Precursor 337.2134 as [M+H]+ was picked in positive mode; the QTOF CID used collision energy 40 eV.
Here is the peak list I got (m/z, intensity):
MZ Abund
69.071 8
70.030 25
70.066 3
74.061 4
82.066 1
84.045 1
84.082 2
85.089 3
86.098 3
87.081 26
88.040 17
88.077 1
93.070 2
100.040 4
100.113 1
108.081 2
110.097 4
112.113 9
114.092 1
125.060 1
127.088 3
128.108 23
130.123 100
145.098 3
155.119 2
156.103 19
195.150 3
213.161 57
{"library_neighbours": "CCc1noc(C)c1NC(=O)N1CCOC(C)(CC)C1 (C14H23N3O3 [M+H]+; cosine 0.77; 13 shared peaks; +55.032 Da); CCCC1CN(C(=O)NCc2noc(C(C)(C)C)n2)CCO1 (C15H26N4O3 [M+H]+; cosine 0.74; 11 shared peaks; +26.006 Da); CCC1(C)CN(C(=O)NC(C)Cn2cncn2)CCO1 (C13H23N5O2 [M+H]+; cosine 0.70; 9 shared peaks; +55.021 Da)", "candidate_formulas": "C19H24N6 (-0.4 ppm), C18H28N2O4 (+3.6 ppm), C11H25FN8O3 (+8.2 ppm); 25 CHNOPSFCl formulas within 10 ppm", "formula": "C18H28N2O4", "fragments": "213.161 C11H21N2O2+, 130.123 C7H16NO+, 87.081 C5H11O+", "smiles": "CCC1(C)CN(C(=O)NCC(C)Oc2ccc(OC)cc2)CCO1"}
